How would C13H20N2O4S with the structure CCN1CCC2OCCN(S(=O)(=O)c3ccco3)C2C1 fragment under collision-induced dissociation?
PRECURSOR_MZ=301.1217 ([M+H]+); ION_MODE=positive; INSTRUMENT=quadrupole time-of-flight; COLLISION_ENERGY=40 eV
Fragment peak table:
72.082:13[C4H10N+] 82.066:27[C5H8N+] 83.014:10 84.082:18[C5H10N+] 97.089:15[C6H11N+] 98.097:11[C6H12N+] 108.082:12[C7H10N+] 110.097:53[C7H12N+] 112.077:12[C6H10NO+] 112.113:11[C7H14N+] 130.981:100[C4H3O3S+] 139.124:17[C8H15N2+] 151.124:23[C9H15N2+] 169.135:20[C9H17N2O+] 174.023:40[C6H8NO3S+] 301.123:56[C13H21N2O4S+]
